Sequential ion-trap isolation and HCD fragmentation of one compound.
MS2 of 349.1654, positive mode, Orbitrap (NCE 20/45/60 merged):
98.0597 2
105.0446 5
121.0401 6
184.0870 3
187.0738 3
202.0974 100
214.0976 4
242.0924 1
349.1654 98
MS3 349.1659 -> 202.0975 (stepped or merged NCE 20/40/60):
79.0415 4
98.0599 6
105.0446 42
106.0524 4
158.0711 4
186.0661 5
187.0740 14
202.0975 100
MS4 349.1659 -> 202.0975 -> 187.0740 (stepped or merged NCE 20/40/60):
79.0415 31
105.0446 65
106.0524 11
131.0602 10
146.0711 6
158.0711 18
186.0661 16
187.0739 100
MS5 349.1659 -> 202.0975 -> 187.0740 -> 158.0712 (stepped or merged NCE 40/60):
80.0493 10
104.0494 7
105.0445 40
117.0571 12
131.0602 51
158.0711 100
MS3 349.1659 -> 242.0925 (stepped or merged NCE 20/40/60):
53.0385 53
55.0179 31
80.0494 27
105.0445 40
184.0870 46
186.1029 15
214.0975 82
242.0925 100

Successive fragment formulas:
C20H21N4O2+ -(C9H9NO)-> C11H12N3O+ -(CH3)-> C10H9N3O+ -(CHO)-> C9H8N3+
C20H21N4O2+ -(C7H9N)-> C13H12N3O2+
- What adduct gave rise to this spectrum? [M+H]+
- Give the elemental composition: C20H20N4O2
- Proposed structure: CCc1cc(=O)n(CC(=O)Nc2ccccc2C)c(-c2ccncc2)n1
